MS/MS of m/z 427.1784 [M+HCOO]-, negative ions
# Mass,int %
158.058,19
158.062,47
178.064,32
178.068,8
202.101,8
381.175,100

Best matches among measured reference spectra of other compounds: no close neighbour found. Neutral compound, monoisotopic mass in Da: 382.1805. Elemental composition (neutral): C21H23FN4O2. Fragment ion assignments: 381.175 C21H22FN4O2-, 178.068 C10H9FNO-. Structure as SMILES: O=C(NCc1ccnc(N2CCCC2)c1)c1cc(N2CCCC2=O)ccc1F. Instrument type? Bruker timsTOF Pro 2. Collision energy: stepped 20/40/60 eV. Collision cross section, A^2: 203.8.
